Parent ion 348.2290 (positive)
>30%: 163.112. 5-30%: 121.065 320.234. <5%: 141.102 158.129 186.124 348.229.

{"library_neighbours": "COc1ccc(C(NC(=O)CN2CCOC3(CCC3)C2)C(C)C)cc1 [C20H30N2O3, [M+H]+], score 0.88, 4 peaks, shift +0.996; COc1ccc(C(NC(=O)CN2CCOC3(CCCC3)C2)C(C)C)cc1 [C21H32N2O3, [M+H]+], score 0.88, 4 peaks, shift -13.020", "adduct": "[M+H]+", "formula": "C19H29N3O3", "fragments": "320.234 C18H30N3O2+, 163.112 C11H15O+, 121.065 C8H9O+", "neutral_losses": "CO (carbon monoxide) to 320.234", "smiles": "CCC1C(=O)NCCN1CC(=O)NC(c1ccc(OC)cc1)C(C)C", "name": "2-(2-ethyl-3-oxopiperazin-1-yl)-N-[1-(4-methoxyphenyl)-2-methylpropyl]acetamide", "instrument": "Bruker timsTOF Pro 2", "collision_energy": "20 eV", "ccs": "190.4"}
